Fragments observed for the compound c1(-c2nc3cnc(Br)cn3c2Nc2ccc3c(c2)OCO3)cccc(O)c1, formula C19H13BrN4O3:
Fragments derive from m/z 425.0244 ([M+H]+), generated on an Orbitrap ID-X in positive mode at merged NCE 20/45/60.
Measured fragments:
95.049 (4), 136.039 (24), 174.950 (34), 183.951 (19), 201.961 (16), 275.977 (3), 277.992 (100), 425.024 (71)
